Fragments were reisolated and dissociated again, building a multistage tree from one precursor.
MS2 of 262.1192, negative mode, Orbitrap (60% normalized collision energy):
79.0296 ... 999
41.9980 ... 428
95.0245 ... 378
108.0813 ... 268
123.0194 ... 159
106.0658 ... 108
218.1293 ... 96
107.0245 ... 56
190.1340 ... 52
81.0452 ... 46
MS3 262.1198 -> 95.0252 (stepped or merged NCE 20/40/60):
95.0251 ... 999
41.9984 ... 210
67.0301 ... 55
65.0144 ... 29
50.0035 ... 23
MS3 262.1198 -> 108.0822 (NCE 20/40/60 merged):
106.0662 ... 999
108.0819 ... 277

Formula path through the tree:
C13H16N3O3- -(C6H6N2O3)-> C7H10N-
Adduct: [M-H]-
Formula: C13H17N3O3
Smiles: O=C(NC(C(=O)O)C1CCCCC1)c1cnccn1
